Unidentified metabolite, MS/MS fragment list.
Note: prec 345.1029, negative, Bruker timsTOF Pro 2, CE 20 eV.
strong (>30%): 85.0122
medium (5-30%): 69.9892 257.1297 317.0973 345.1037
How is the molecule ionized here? [M-H]-. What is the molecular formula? C16H18N4O3S. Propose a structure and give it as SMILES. CCc1nnsc1C(=O)Nc1ccc(N2CCCC2=O)c(OC)c1.
